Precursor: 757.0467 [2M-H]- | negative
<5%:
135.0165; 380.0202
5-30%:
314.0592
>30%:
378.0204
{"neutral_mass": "379.0272", "formula": "C13H12F3N3O3S2", "instrument": "Bruker timsTOF Pro 2", "collision_energy": "40 eV", "ccs": "241.2"}
